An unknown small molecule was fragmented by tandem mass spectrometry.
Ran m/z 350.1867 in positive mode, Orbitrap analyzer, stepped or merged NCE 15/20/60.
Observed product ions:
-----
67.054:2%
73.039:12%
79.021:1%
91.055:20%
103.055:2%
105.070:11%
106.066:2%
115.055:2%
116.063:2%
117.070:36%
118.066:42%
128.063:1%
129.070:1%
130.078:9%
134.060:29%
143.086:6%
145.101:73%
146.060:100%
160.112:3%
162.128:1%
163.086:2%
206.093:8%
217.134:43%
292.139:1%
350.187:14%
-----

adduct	[M+H]+
precursor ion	C21H24N3O2+
formula	C21H23N3O2
rdbe	12
groups	lactam; urea; benzene ring
smiles	O=C1Cc2cc(CNC(=O)NC3CCCCc4ccccc43)ccc2N1
